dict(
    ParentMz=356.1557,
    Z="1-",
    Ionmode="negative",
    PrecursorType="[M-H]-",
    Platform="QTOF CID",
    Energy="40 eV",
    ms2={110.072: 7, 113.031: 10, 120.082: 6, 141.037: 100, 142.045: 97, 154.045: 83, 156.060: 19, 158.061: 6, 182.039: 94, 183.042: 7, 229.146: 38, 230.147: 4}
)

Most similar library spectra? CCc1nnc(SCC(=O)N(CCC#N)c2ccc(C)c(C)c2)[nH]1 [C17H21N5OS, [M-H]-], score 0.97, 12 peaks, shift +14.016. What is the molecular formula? C18H23N5OS. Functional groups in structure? amide, nitrile, thioether, benzene ring. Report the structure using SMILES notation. Cc1cc(C)cc(N(CCC#N)C(=O)CSc2nnc(CCC)[nH]2)c1.
